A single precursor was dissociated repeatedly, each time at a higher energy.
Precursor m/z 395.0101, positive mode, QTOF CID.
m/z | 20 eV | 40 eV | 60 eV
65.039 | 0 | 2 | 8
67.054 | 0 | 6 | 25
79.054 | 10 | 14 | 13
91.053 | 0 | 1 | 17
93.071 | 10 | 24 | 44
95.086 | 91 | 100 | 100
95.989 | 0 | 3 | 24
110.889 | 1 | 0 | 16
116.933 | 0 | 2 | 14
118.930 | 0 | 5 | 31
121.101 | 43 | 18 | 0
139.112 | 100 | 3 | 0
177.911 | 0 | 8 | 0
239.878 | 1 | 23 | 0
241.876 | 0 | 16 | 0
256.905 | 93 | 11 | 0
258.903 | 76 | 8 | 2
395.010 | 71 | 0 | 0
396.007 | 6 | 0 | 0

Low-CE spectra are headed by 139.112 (C9H15O+); high-CE spectra are headed by 95.086 (C7H11+).
Adduct	[M+H]+
Fragments	256.905 C4H6BrN2O2S2+; 239.878 C4H3BrNO2S2+; 139.112 C9H15O+; 121.101 C9H13+; 95.989 C4H2NS+; 95.086 C7H11+; 93.071 C7H9+; 91.053 C7H7+
Formula	C13H19BrN2O3S2
Smiles	Cc1nc(S(=O)(=O)NC2CCCC23CCOCC3)sc1Br
Name	5-bromo-4-methyl-N-{8-oxaspiro[4.5]decan-1-yl}-1,3-thiazole-2-sulfonamide
